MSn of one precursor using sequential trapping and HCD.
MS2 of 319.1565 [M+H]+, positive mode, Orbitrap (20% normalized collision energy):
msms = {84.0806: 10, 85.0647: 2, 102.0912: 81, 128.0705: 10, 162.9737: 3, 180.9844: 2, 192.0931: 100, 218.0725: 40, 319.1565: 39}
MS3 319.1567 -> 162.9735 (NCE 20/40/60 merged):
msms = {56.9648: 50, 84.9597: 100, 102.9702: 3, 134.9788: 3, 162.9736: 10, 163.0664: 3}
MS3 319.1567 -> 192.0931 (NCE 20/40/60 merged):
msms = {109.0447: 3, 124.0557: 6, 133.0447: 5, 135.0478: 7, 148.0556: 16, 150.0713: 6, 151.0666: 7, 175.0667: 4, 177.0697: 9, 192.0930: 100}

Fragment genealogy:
C16H20FN4O2+ -(C6H9NO2)-> C10H11FN3+
Question: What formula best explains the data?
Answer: C16H19FN4O2
Question: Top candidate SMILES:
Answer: Cn1nc(NC(=O)N2CCCC2CO)cc1-c1ccc(F)cc1
